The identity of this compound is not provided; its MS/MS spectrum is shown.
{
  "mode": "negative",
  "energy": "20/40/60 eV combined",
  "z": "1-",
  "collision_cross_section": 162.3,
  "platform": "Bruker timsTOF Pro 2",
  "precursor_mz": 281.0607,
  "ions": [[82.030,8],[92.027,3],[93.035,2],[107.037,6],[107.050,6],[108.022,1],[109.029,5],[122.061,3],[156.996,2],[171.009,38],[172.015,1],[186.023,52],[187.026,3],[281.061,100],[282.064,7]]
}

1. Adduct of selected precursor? [M-H]-
2. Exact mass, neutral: 282.0674
3. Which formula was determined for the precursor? C12H13N2O4S-
4. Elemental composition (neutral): C12H14N2O4S
5. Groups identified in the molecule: methoxy, sulfonamide, benzene ring
6. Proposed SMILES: COc1cccc(S(=O)(=O)NCc2ocnc2C)c1
